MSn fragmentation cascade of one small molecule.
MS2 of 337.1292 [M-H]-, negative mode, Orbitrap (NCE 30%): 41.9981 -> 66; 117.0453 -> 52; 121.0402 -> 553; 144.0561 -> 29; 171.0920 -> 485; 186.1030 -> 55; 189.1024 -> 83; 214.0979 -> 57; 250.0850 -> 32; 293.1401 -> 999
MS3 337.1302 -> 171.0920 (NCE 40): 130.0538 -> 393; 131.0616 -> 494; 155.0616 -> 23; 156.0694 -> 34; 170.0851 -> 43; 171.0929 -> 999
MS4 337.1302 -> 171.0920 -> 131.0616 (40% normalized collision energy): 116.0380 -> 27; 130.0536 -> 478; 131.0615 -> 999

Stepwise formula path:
C18H17N4O3- -(C7H6N2O3)-> C11H11N2- -(C3H4)-> C8H7N2-
1. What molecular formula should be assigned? C18H18N4O3
2. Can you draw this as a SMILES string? CC(C)C(NC(=O)c1ccc(C(=O)O)cn1)c1nc2ccccc2[nH]1
